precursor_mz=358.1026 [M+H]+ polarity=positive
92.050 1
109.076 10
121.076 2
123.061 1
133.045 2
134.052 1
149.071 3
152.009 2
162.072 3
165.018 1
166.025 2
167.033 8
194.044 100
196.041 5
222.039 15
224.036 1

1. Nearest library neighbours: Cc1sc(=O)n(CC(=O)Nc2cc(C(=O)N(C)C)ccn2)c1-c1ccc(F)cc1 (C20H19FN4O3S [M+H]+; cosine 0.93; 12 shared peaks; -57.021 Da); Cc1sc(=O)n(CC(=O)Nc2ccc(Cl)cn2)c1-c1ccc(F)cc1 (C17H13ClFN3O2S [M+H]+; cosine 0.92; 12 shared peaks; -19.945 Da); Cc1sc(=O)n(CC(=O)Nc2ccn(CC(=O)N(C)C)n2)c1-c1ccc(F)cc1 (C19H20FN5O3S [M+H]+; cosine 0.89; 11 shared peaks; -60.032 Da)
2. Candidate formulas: C12H22Cl2FN5S (-1.1 ppm), C18H16FN3O2S (+1.7 ppm), C11H20ClF4NO5 (-3.6 ppm); 102 CHNOPSFCl formulas within 10 ppm
3. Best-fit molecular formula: C18H16FN3O2S
4. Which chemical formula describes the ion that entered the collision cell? C18H17FN3O2S+
5. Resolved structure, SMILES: Cc1cccnc1NC(=O)Cn1c(-c2ccc(F)cc2)c(C)sc1=O
6. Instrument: Bruker timsTOF Pro 2
7. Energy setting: 40 eV
8. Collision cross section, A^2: 182.2
